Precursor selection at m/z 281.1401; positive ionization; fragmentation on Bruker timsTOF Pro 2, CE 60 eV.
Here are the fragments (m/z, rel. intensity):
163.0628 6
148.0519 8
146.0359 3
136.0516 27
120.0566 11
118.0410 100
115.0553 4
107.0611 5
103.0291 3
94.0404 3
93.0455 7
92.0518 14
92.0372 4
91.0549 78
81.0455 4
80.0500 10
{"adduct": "[M+H]+", "neutral_mass": "280.1324", "precursor_ion": "C16H17N4O+", "fragments": "163.0628 C7H7N4O+, 148.0519 C7H6N3O+, 146.0359 C7H4N3O+, 120.0566 C6H6N3+, 118.0410 C6H4N3+, 115.0553 C9H7+, 91.0549 C7H7+", "diagnostic_ions": "91.0549 = benzyl/tropylium", "formula": "C16H16N4O", "rdbe": "11", "groups": "amide; benzene ring; pyridine; pyrazole", "smiles": "c12cn[nH]c1ncc(C(=O)NC(CC)c1ccccc1)c2"}
